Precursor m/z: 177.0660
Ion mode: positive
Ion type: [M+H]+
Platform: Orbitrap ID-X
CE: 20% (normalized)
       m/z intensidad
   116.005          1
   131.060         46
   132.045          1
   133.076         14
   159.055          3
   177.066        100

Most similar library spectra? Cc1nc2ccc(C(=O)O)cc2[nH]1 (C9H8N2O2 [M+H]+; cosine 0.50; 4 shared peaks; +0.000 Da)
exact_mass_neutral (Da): 176.0586
Formulas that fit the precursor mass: C9H8N2O2 (+0.8 ppm)
Identify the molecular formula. C9H8N2O2
What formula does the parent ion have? C9H9N2O2+
Can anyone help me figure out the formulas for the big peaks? 133.076 C8H9N2+, 131.060 C8H7N2+
Does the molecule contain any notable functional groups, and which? carboxylic acid; pyridine; pyrazole
Structure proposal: O=C(O)Cc1cnn2ccccc12
